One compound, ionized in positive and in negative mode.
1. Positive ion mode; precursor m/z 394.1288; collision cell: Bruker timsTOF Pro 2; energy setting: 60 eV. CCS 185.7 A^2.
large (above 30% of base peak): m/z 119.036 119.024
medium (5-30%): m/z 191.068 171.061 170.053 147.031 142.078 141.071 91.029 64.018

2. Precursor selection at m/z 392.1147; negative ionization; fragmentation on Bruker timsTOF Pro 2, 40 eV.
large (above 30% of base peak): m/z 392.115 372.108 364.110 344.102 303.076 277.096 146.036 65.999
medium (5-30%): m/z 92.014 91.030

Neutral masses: 393.1215 from 394.1288 as [M+H]+, 393.1220 from 392.1147 as [M-H]-.
Question: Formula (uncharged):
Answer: C18H15F4N5O
Question: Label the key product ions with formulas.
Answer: from the [M+H]+ precursor, 147.031 C6H3N4O+; 119.036 C5H3N4+; 64.018 C4H2N+
Question: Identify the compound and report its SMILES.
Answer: O=C(c1ccc2[nH]nnc2n1)N1CCC(F)(c2ccccc2C(F)(F)F)CC1
